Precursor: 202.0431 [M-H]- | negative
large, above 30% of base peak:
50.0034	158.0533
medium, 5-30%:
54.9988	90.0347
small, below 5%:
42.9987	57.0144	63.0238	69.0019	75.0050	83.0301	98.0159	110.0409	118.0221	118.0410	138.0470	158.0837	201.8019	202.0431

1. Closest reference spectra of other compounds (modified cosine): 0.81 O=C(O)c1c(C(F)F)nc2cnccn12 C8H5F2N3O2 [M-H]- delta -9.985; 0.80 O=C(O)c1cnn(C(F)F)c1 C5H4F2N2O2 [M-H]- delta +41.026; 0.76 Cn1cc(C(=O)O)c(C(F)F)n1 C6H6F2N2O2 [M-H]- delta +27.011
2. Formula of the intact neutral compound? C7H7F2N3O2
3. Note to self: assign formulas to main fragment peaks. 158.0533 C6H6F2N3-, 138.0470 C6H5FN3-
4. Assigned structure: O=C(O)c1nnn(C2CC2)c1C(F)F
5. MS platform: Orbitrap ID-X, MSn scans merged into one pseudo-MS2
6. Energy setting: stepped or merged NCE 15/20/40/60
